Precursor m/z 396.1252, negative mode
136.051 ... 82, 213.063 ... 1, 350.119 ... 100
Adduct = [M+HCOO]-
Formula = C16H19ClFN5O
Smiles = C1CN(c2ccc(F)cc2Cl)CCN1C(=O)NCc1cc(C)[nH]n1
Instrument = Bruker timsTOF Pro 2
Collision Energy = 20 eV
Ccs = 190.4
